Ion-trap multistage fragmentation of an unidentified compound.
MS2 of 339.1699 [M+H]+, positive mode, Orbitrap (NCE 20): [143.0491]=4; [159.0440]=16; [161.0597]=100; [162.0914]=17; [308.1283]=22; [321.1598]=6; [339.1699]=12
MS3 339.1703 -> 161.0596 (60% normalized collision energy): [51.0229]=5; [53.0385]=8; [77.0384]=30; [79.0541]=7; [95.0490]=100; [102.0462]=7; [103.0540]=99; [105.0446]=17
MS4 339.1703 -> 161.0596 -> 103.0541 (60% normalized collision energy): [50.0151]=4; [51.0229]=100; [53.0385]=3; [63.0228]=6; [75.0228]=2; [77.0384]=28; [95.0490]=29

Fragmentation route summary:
C20H23N2O3+ -(C10H14N2O)-> C10H9O2+ -(C2H2O2)-> C8H7+
Q: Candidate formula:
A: C20H22N2O3
Q: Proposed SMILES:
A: N(CCc1cccc(C(=O)NC)c1)C(=O)c1cccc2c1CCOC2
